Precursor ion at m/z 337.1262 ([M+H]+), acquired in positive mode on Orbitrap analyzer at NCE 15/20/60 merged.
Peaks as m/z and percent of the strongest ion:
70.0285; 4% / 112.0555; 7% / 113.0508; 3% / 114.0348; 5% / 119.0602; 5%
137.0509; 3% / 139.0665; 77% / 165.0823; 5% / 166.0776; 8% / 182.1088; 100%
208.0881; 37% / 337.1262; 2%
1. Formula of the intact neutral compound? C16H15F3N4O
2. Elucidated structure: O=C(Nc1cc(F)cc(F)c1)N1CCN(c2ncccc2F)CC1
